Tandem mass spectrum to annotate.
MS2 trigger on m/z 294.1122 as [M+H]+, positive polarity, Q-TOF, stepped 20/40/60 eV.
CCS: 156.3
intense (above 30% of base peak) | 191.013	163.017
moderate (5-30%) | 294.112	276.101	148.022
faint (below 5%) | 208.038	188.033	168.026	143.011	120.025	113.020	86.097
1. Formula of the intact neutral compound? C13H15F4NO2
2. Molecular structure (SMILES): Fc1ccc(C(=O)NC(CO)C(C)C)c(C(F)(F)F)c1
